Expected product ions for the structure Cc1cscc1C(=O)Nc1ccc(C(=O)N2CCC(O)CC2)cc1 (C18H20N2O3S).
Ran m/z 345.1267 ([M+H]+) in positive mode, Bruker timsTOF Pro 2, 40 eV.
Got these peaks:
**up to 5%** 165.0791,246.0383
**5 to 30%** 121.0293,244.0435
**over 30%** 125.0065
